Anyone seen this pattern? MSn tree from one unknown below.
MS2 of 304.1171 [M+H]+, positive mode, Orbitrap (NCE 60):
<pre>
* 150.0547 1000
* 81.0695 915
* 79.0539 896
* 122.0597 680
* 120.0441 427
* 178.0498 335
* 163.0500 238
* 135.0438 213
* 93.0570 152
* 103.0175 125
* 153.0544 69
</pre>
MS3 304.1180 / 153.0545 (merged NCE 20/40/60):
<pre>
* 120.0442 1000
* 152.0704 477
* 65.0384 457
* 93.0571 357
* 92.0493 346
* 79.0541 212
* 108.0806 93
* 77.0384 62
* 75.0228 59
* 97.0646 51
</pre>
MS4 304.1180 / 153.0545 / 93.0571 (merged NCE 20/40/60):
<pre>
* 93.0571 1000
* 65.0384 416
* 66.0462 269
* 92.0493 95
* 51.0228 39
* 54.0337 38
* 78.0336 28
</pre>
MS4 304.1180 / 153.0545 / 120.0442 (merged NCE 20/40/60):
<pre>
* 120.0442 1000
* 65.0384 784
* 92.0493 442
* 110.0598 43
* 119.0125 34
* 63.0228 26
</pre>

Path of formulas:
C16H18NO5+, minus C8H9NO2 gives C8H9O3+
Provide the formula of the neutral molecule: C16H17NO5
What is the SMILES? COC(=O)c1ccc(NC(=O)C2CC=CCC2C(=O)O)cc1
